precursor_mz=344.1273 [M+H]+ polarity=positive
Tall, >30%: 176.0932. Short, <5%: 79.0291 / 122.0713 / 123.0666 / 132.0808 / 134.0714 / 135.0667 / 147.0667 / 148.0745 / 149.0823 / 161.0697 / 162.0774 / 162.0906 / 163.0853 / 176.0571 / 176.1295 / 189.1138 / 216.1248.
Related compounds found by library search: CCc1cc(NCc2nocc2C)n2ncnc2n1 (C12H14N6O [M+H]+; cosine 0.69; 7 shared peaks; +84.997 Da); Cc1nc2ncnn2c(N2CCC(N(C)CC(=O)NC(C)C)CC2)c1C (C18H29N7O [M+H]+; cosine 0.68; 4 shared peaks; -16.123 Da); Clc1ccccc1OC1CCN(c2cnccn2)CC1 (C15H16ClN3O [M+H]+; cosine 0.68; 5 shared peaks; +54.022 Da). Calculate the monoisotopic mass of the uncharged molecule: 343.1200. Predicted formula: C17H18ClN5O. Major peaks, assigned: 216.1248 C11H14N5+; 176.0932 C8H10N5+. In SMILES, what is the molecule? CCc1cc(N2CCC(Oc3ccc(Cl)cc3)C2)n2ncnc2n1. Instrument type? Orbitrap ID-X. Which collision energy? NCE 60%.
